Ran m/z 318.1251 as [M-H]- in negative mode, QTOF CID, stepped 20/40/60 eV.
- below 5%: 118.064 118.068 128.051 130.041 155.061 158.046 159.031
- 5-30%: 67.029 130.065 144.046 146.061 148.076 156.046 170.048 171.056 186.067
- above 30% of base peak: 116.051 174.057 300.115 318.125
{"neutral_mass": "319.1321", "precursor_ion": "C19H16N3O2-", "fragments": "300.115 C19H14N3O-; 174.057 C10H8NO2-; 116.051 C8H6N-", "neutral_losses": "H2O (water) to 300.115", "formula": "C19H17N3O2", "rdbe": "13", "groups": "amide, alcohol, benzene ring, pyrazole", "smiles": "N(C(=O)c1ccccc1-n1cccn1)C1c2ccccc2CC1O"}
